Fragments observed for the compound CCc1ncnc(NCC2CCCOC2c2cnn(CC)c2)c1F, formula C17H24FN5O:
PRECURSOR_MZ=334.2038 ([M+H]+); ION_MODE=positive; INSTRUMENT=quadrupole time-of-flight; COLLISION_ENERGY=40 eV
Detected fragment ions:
strong (>30%): 154.0778 [C7H9FN3+]
medium (5-30%): 109.0763 [C6H9N2+] 181.1337 [C10H17N2O+]
weak (<5%): 135.0919 [C8H11N2+] 139.0541 149.1074 [C9H13N2+] 163.1230 [C10H15N2+]
